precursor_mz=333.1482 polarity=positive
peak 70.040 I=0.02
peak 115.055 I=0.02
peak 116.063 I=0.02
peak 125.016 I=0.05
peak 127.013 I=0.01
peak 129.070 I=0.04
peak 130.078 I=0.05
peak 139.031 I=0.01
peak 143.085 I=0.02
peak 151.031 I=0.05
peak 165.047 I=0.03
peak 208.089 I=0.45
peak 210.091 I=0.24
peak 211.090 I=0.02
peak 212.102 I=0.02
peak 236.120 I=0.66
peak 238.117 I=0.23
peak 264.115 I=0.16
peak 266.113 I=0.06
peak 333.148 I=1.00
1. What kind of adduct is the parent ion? [M+H]+
2. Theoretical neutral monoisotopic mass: 332.1404
3. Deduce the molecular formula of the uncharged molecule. C17H21ClN4O
4. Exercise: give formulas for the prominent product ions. 236.120 C14H19ClN+, 210.091 C14H12NO+, 208.089 C12H15ClN+
5. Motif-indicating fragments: 125.016 = chlorobenzyl
6. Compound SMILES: c1(C2(C)CCN(C(=O)C(C)n3cncn3)CC2)cccc(Cl)c1
7. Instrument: Bruker timsTOF Pro 2
8. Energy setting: stepped 20/40/60 eV
9. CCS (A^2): 175.4
